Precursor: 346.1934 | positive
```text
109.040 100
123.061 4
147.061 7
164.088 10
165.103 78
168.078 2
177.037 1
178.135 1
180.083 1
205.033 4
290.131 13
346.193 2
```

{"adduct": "[M+H]+", "neutral_mass": "345.1853", "formula": "C19H24FN3O2", "neutral_losses": "C4H8 (butene) to 290.131", "smiles": "Cc1c(C(=O)N2CC(O)CC2c2ccc(F)cc2)cnn1CC(C)C", "instrument": "Bruker timsTOF Pro 2", "collision_energy": "40 eV", "ccs": "184.0"}
